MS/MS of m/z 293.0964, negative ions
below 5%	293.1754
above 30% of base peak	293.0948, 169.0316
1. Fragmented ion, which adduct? [M-H]-
2. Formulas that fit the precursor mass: C14H18N2O3S (-0.5 ppm), C8H17F3N2O6 (-0.7 ppm), C12H12F2N6O (-1.3 ppm); 17 CHNOPSFCl formulas within 5 ppm
3. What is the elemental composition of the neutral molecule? C14H18N2O3S
4. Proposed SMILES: n1oc(C(C)C)cc1NS(=O)(=O)c1ccc(C)cc1C
5. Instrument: Orbitrap ID-X
6. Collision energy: 20% (normalized)
